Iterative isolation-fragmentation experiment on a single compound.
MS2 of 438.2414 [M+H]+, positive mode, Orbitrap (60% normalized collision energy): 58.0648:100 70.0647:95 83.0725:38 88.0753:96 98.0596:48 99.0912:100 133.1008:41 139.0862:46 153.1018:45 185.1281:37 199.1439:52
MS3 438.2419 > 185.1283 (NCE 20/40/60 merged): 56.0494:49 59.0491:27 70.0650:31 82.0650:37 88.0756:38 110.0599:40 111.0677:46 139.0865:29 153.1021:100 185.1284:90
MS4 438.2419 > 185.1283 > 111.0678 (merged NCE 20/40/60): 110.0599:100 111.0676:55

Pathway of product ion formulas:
C22H36N3O4S+ -(C13H19NO2S)-> C9H17N2O2+ -(C3H8NO)-> C6H9NO+
Formula: C22H35N3O4S
Name: 1-(2-METHOXYETHYL)-3-[4-(2,3,5,6-TETRAMETHYLBENZENESULFONYL)-1,4-DIAZEPAN-1-YL]PYRROLIDIN-2-ONE
Smiles: C1(=O)C(N2CCCN(S(=O)(=O)c3c(C)c(C)cc(C)c3C)CC2)CCN1CCOC
